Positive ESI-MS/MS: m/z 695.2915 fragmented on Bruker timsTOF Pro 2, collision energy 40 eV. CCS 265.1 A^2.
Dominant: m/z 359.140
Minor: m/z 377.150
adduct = [2M+Na]+
formula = C17H24N2O3S
